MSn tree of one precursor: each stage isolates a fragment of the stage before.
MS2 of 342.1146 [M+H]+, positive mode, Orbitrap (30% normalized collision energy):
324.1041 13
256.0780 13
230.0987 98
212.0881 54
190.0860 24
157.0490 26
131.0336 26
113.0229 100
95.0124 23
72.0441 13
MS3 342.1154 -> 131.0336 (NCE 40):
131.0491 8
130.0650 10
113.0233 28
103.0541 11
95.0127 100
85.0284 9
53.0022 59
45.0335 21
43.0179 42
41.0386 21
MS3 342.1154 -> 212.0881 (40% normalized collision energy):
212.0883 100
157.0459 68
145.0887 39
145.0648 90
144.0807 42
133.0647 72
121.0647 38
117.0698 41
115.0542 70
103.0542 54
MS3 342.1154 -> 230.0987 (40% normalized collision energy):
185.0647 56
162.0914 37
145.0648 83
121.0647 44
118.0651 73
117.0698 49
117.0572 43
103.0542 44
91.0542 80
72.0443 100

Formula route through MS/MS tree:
C16H18F2NO5+ -(C5H6O4)-> C11H12F2NO+
C16H18F2NO5+ -(C5H4O3)-> C11H14F2NO2+
Formula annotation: C16H17F2NO5. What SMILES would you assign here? O=C(O)C1(C(=O)N2CCOC(c3cccc(OC(F)F)c3)C2)CC1.
